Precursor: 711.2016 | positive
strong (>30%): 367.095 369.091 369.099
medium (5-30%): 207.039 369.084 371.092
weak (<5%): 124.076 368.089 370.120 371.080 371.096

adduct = [2M+Na]+
formula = C16H22Cl2N2O2
precursor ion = C32H44Cl4N4NaO4+
fragments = 367.095 C16H22Cl2N2NaO2+, 124.076 C7H10NO+
name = N-[2-(3,4-dichlorophenyl)-2-methylpropyl]-3-hydroxypiperidine-1-carboxamide
smiles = CC(C)(CNC(=O)N1CCCC(O)C1)c1ccc(Cl)c(Cl)c1
instrument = Bruker timsTOF Pro 2
collision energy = 60 eV
ccs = 245.2
